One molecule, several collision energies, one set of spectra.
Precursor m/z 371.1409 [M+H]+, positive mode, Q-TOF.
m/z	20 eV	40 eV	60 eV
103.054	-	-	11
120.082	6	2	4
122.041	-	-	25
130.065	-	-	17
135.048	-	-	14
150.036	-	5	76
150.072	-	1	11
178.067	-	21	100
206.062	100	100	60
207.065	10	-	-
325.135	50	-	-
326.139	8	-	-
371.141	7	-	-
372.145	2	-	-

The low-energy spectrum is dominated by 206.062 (C11H9FNO2+), the high-energy spectrum by 178.067 (C10H9FNO+).
1. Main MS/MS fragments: 325.135 C19H18FN2O2+; 206.062 C11H9FNO2+; 178.067 C10H9FNO+; 150.072 C9H9FN+; 150.036 C8H5FNO+; 135.048 C8H6FN+; 130.065 C9H8N+; 122.041 C7H5FN+
2. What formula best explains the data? C20H19FN2O4
3. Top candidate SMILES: O=C(NC(Cc1ccccc1)C(=O)O)c1cc(N2CCCC2=O)ccc1F
